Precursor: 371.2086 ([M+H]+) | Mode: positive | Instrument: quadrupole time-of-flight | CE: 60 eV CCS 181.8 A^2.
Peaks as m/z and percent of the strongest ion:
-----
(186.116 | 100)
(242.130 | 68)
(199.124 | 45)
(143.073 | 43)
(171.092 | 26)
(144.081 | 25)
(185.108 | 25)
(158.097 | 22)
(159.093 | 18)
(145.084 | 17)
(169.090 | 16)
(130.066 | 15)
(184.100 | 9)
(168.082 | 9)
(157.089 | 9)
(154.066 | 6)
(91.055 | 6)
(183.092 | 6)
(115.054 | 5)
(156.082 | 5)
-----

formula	C20H26N4O3
smiles	O=C(C(=O)NCCc1ccc(-n2nc(C)cc2C)cc1)N1CCC(CO)C1
